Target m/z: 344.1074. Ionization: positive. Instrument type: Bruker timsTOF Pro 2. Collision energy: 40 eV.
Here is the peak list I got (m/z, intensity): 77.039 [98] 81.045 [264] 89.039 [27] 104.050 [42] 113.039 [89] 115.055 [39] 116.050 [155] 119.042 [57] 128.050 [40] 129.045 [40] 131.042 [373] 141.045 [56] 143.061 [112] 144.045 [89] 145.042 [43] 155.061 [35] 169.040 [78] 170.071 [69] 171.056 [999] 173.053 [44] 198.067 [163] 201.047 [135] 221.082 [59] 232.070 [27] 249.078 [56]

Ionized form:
[M+H]+
What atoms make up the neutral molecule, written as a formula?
C15H11F2N7O
Which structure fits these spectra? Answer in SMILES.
c1cccc(-n2ncc3c(=O)n(Cc4nccn4C(F)F)nnc32)c1
